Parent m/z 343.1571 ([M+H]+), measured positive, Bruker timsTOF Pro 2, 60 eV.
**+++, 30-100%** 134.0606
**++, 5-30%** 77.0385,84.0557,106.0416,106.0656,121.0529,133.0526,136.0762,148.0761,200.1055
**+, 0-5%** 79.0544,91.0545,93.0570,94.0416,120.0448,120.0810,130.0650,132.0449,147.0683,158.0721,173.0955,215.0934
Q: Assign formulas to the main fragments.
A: 148.0761 C9H10NO+; 134.0606 C8H8NO+; 84.0557 C3H6N3+
Q: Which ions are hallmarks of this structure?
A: 91.0545 = benzyl/tropylium; 77.0385 = phenyl
Q: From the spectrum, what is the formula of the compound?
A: C18H19FN4O2
Q: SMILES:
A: C(Oc1cccc(F)c1)c1ccc(OC)c(NCc2ncnn2C)c1
Q: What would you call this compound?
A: 5-[(3-fluorophenoxy)methyl]-2-methoxy-N-[(1-methyl-1H-1,2,4-triazol-5-yl)methyl]aniline
